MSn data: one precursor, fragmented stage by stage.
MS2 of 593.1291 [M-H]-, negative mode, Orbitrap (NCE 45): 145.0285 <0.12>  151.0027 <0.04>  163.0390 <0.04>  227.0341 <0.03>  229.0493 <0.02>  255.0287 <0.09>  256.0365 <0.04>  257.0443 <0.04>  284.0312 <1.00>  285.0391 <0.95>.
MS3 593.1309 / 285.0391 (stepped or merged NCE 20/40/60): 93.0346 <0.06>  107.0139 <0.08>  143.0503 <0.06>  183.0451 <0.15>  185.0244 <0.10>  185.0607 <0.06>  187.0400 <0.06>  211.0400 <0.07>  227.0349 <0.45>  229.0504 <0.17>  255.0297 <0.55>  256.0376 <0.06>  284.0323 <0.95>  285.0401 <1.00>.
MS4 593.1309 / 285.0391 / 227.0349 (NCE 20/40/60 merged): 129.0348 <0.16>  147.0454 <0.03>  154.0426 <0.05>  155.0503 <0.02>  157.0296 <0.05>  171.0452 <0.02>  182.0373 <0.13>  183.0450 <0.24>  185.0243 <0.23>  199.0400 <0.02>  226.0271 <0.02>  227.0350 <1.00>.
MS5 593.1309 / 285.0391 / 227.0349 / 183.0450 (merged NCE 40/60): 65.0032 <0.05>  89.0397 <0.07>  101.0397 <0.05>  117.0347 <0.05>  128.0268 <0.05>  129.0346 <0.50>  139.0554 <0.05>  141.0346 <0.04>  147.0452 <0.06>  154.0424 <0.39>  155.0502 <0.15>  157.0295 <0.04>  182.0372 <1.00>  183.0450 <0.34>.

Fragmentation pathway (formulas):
C30H25O13-, minus C15H16O7 gives C15H9O6-, minus C2H2O2 gives C13H7O4-, minus CO2 gives C12H7O2-
formula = C30H26O13
smiles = c12cc(O)cc(O)c1c(=O)c(OC1OC(COC(=O)C=Cc3ccc(O)cc3)C(O)C(O)C1O)c(-c1ccc(O)cc1)o2
name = Tiliroside
reported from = Quercus ilex, Phlomoides spectabilis, Pteridium aquilinum and others
